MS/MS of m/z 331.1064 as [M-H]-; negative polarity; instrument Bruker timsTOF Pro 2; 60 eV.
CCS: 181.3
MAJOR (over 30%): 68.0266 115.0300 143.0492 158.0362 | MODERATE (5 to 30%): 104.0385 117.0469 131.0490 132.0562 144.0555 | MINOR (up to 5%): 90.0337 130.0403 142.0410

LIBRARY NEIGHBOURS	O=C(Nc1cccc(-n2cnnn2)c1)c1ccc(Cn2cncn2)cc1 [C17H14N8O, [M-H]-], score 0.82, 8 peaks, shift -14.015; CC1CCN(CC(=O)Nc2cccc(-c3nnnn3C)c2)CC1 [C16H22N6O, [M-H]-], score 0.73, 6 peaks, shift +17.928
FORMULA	C16H12N8O
SMILES	O=C(Nc1cccc(-n2cnnn2)c1)c1ccc(-n2cncn2)cc1
